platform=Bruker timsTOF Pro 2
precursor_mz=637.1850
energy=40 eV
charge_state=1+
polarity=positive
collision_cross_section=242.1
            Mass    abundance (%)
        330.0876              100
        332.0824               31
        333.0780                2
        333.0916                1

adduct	[2M+Na]+
formula	C16H18ClNO3
precursor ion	C32H36Cl2N2NaO6+
